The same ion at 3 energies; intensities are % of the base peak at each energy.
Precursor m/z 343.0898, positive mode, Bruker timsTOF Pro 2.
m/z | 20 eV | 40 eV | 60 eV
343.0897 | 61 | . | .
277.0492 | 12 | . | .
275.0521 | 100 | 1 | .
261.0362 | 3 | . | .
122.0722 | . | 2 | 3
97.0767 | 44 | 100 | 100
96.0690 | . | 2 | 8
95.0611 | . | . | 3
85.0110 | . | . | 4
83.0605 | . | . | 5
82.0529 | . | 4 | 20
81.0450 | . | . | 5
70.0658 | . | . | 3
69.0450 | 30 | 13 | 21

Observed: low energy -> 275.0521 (C10H15N2O3S2+) base peak; high energy -> 97.0767 (C5H9N2+) base peak.
Adduct: [M+H]+
Fragment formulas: 275.0521 C10H15N2O3S2+; 97.0767 C5H9N2+; 82.0529 C4H6N2+; 69.0450 C3H5N2+
Formula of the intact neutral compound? C13H18N4O3S2
2D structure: COc1ccsc1S(=O)(=O)N1CCN(C)C(c2ncc[nH]2)C1
